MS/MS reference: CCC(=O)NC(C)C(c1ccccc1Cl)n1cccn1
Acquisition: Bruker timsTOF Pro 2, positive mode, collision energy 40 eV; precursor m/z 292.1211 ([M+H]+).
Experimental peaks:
mass: 168.058; 132.081; 116.063; 115.055; 151.032; 117.059
Rel. Int.: 100; 20; 9; 8; 7; 5
